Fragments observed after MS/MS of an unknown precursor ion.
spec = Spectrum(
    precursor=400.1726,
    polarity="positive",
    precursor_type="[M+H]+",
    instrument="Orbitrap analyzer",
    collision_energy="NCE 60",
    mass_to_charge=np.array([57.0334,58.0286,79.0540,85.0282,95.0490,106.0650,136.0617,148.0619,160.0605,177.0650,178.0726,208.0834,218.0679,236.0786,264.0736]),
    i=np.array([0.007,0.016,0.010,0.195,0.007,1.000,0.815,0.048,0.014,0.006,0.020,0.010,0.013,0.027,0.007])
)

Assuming [M+H]+, what neutral mass results? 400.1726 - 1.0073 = 399.1653 Da.
Only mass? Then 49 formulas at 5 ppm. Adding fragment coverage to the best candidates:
C18H21N7O4 -0.4 ppm, 100%
C14H25F3N5O3P +1.5 ppm, 94%
C13H24F3N7O2S -2.8 ppm, 96%
C13H21F4N7O3 +2.8 ppm, 94%
C15H22FN7O5 -3.3 ppm, 100%
Fragment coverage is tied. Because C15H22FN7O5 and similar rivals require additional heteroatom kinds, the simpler C18H21N7O4 is chosen (-0.4 ppm; RDBE 12).
Main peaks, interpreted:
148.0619 C6H6N5+, loss of C12H16N2O4
136.0617 C5H6N5+, loss of C13H16N2O4; protonated adenine
106.0650 C7H8N+, loss of C11H14N6O4
85.0282 C4H5O2+, loss of C14H17N7O2
Fragmentation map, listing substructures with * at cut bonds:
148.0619 *CNc1ncnc2c1ncn2*
136.0617 *Nc1ncnc2c1ncn2*
106.0650 *Cc1ccc(N)cc1
Conclusion: Ab-meca, C18H21N7O4, CNC(=O)C1OC(n2cnc3c(NCc4ccc(N)cc4)ncnc32)C(O)C1O.
Assigned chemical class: Nucleosides, nucleotides, and analogues > Purine nucleosides
